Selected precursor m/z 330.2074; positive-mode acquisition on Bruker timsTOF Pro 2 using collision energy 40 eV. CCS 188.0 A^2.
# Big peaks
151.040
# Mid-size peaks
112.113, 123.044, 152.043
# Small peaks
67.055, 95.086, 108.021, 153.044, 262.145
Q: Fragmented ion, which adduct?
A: [M+H]+
Q: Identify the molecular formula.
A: C20H27NO3
Q: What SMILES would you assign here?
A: C1CCN(C(=O)c2ccc(OC3CCCC3)c(OC)c2)C1C1CC1
Q: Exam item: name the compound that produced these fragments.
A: 1-[4-(cyclopentyloxy)-3-methoxybenzoyl]-2-cyclopropylpyrrolidine
